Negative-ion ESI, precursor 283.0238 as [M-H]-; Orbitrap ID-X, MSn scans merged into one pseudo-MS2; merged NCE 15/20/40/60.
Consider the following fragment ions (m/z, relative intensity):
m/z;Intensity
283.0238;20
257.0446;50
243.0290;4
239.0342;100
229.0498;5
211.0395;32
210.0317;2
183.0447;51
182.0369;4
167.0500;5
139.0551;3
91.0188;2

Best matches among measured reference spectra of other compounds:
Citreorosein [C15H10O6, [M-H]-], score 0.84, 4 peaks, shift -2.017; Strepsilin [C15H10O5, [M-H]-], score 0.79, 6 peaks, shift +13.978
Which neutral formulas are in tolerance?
C10H17ClO3S2 (+1.1 ppm), C6H13ClF3N2O3P (+2.2 ppm), C15H8O6 (-3.6 ppm), C11H4F4N4O (-3.7 ppm), C9H13ClO8 (+4.2 ppm); 26 CHNOPSFCl formulas within 5 ppm
Which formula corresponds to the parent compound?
C15H8O6
Which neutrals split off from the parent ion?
CO2 (carbon dioxide) to 239.0342
How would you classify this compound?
Anthracenecarboxylic acids and derivatives
Putative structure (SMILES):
O=C(O)c1cc(O)c2c(c1)C(=O)c1cccc(O)c1C2=O
Annotated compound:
Rhein
